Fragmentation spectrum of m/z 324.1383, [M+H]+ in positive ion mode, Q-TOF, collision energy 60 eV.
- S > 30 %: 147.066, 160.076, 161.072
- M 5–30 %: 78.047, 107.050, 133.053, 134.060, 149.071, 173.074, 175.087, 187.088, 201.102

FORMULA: C15H21N3O3S
SMILES: c12ccc(C)cc1nc(N1CCC(CNS(C)(=O)=O)CC1)o2
